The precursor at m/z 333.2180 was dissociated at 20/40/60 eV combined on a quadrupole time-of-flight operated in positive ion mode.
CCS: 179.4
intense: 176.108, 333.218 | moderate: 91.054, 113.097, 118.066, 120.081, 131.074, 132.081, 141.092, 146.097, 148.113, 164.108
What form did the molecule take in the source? [M+H]+
Candidate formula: C19H28N2O3
Report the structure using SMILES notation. CCC1OCCCC1C(=O)NCc1ccccc1N1CCOCC1
